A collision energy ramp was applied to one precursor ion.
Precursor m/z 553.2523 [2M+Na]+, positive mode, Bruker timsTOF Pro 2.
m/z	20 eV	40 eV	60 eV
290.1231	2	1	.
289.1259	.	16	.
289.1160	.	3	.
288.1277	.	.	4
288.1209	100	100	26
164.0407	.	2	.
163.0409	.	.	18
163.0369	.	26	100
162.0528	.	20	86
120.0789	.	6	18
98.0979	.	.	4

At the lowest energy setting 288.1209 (C14H19NNaO4+) is the base peak; at the highest, 163.0369 (C7H8NaO3+) is.
1. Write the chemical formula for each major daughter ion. 288.1209 C14H19NNaO4+; 163.0409 C9H7O3+; 163.0369 C7H8NaO3+; 162.0528 C7H9NNaO2+; 120.0789 C6H11NNa+
2. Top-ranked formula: C14H19NO4
3. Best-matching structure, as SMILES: CCc1ccc(C(=O)NC2(C(=O)O)CCCCC2)o1
